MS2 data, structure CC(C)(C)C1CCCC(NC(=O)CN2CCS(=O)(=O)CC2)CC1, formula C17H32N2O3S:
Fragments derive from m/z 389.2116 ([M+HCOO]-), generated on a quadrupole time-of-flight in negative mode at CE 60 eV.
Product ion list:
63.961 72 O2S-
73.040 56 C2H5N2O-
78.985 215 CH3O2S-
225.197 999 C13H25N2O-
226.125 20
